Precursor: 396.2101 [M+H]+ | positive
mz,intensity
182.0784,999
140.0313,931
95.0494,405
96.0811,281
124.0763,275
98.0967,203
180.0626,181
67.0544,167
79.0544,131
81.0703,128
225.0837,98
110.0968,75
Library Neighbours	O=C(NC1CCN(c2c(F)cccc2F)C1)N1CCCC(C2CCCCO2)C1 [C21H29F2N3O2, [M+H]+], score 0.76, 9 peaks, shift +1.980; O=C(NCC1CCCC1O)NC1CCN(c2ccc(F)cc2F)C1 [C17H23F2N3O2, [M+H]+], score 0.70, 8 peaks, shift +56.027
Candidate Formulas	C15H33N5O3S2 (+0.9 ppm), C20H27F2N3O3 (+2.0 ppm), C17H32Cl2FN5 (+2.4 ppm), C18H26F5N3O (+8.1 ppm); 62 CHNOPSFCl formulas within 10 ppm
Formula	C20H27F2N3O3
Smiles	O=C(NC1CCN(c2c(F)cccc2F)C1)N1CCC2(CC1)CC(O)CCO2
Instrument	Bruker timsTOF Pro 2
Collision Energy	60 eV
Ccs	195.8
